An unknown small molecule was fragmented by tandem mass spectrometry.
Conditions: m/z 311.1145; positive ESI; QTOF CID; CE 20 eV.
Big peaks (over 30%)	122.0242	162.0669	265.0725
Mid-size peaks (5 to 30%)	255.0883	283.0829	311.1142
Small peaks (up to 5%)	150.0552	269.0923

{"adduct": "[M+H]+", "formula": "C16H14N4O3", "rdbe": "12", "groups": "amide; benzene ring; pyridine", "smiles": "c1(-c2ccc(NC(=O)c3cccnc3OCC)cc2)nnco1"}
